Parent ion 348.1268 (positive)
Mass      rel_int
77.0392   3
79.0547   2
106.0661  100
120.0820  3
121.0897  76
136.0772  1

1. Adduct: [M+H]+
2. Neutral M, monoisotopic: 347.1191
3. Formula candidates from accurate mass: C8H17ClF3N9O (-0.4 ppm), C18H21NO4S (+1.1 ppm), C19H17N5S (-2.7 ppm), C18H22ClN3S (-8.0 ppm); 70 CHNOPSFCl formulas within 10 ppm
4. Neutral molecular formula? C18H21NO4S
5. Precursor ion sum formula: C18H22NO4S+
6. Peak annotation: 121.0897 C8H11N+; 106.0661 C7H8N+; 77.0392 C6H5+
7. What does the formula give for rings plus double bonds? 9
8. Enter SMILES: CCN(c1ccccc1)S(=O)(=O)c1ccc(C(C)(C)C(=O)O)cc1
9. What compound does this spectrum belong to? 2-{4-[ethyl(phenyl)sulfamoyl]phenyl}-2-methylpropanoic acid
10. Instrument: Bruker timsTOF Pro 2
11. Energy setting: 20/40/60 eV combined
12. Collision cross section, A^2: 174.6
